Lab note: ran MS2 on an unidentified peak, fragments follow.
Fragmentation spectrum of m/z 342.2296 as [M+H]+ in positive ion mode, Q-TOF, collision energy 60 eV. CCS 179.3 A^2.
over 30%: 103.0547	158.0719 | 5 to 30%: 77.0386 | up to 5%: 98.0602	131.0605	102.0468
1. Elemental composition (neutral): C19H27N5O
2. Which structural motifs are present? methoxy, tertiary amine, benzene ring, pyrrolidine
3. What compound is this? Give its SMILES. COC1CC(CN2CCCC2)N(Cc2cnn(-c3ccccc3)n2)C1
